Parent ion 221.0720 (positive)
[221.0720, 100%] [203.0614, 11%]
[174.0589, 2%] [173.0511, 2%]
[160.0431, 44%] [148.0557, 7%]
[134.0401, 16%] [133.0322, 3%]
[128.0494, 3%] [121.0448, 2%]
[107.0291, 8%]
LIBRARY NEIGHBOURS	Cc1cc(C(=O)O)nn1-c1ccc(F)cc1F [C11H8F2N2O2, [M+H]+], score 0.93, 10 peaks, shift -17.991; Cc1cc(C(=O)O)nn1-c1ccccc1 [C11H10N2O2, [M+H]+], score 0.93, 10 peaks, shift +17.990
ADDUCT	[M+H]+
NEUTRAL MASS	220.0648
FORMULA	C11H9FN2O2
RDBE	8
SMILES	Cc1cc(C(=O)O)nn1-c1ccc(F)cc1
INSTRUMENT	Orbitrap ID-X
COLLISION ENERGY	NCE 20/60 merged
